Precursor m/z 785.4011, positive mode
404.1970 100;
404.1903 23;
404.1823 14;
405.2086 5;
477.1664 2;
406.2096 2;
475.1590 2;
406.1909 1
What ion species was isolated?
[2M+Na]+
Best-fit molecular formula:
C22H27N3O3
Which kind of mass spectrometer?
Bruker timsTOF Pro 2
Collision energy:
20 eV
Collision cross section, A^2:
290.1
